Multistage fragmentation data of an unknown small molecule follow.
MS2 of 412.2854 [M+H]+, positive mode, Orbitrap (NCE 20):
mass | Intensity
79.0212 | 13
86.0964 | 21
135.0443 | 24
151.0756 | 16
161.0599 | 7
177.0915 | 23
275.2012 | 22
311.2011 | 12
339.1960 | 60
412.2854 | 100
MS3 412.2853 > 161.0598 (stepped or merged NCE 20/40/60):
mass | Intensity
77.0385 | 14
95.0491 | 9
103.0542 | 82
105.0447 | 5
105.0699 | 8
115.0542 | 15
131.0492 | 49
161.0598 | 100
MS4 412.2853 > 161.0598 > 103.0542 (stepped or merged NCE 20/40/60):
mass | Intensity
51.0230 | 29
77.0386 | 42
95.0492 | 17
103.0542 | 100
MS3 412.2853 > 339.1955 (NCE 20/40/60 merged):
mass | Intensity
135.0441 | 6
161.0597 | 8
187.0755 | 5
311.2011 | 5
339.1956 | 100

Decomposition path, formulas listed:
C26H38NO3+ -(C16H29NO)-> C10H9O2+ -(C2H2O2)-> C8H7+
C26H38NO3+ -(C4H11N)-> C22H27O3+
{"formula": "C26H37NO3", "name": "Brachystamide b", "smiles": "C(NC(=O)C=CC=CCCCCCCCCC=Cc1ccc2c(c1)OCO2)C(C)C", "reported_from": "Piper retrofractum, Piper sarmentosum, Piper mullesua"}
